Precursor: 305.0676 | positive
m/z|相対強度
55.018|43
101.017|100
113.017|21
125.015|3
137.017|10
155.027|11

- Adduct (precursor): [M+H]+
- Formula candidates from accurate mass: C11H11F3N4OS (-0.8 ppm), C13H12ClF3N2O (+4.3 ppm), C8H12F4N4O2S (-4.6 ppm), C7H15Cl2FN6O2 (-4.7 ppm); 34 CHNOPSFCl formulas within 5 ppm
- Formula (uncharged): C11H11F3N4OS
- Identify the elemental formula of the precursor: C11H12F3N4OS+
- Which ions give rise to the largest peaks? 155.027 C6H7N2OS+, 137.017 C6H5N2S+, 113.017 C4H5N2S+, 101.017 C3H5N2S+, 55.018 C3H3O+
- In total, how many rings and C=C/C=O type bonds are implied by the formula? 7
- Elucidated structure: Cc1cc(C(F)(F)F)nn1CCC(=O)Nc1nccs1
- Name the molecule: 3-[5-methyl-3-(trifluoromethyl)-1H-pyrazol-1-yl]-N-(1,3-thiazol-2-yl)propanamide
- Which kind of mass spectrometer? Orbitrap ID-X
- CE: NCE 60
